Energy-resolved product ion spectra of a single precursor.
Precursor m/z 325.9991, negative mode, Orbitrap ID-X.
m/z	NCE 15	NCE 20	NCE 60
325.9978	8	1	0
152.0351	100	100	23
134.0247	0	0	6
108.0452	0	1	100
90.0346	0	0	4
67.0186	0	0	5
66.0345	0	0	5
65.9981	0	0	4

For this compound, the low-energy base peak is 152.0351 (C7H6NO3-) and the high-energy base peak is 108.0452 (C6H6NO-).
Adduct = [M-H]-
Fragments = 152.0351 C7H6NO3-, 108.0452 C6H6NO-
Formula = C14H11Cl2NO4
Smiles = O=C(O)c1ccc(NCc2cc(Cl)cc(Cl)c2O)cc1O
